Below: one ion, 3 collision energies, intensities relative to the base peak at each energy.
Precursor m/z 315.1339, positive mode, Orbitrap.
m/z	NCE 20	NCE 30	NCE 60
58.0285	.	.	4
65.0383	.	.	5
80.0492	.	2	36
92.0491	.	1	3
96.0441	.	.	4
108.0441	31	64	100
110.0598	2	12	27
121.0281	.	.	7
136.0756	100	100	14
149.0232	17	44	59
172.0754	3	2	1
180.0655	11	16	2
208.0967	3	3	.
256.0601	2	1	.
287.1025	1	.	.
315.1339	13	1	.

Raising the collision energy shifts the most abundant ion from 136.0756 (C8H10NO+) to 108.0441 (C6H6NO+).
ADDUCT: [M+H]+
FRAGMENTS: 180.0655 C9H10NO3+; 149.0232 C8H5O3+; 136.0756 C8H10NO+; 110.0598 C6H8NO+; 108.0441 C6H6NO+; 80.0492 C5H6N+
FORMULA: C17H18N2O4
SMILES: CCOc1ncccc1CN(C)C(=O)c1ccc2c(c1)OCO2
NAME: N-[(2-ETHOXYPYRIDIN-3-YL)METHYL]-N-METHYL-2H-1,3-BENZODIOXOLE-5-CARBOXAMIDE
